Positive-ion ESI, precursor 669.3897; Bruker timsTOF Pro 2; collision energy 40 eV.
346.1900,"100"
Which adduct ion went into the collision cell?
[2M+Na]+
Neutral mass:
323.1998
Molecular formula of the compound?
C20H25N3O
Assign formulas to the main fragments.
346.1900 C20H25N3NaO+
